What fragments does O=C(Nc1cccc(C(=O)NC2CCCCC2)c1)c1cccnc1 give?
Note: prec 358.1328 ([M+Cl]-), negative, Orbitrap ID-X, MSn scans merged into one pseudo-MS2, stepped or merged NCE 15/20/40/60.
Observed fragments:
- strong: 322.1559
- medium: 41.9984 / 78.0349 / 92.0505 / 118.0299 / 243.1137 / 300.0448
- weak: 121.0408 / 197.0719 / 358.1319
